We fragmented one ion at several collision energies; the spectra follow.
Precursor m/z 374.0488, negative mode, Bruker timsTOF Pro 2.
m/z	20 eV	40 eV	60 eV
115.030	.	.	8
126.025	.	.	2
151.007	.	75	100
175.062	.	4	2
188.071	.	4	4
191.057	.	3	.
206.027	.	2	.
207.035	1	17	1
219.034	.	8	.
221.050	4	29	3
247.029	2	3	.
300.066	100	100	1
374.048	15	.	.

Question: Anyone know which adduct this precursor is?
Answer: [M-H]-
Question: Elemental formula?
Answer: C16H14ClN5O2S
Question: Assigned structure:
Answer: Cc1nc2nc(SCC(=O)Nc3ccc(Cl)cc3)[nH]c(=O)c2nc1C
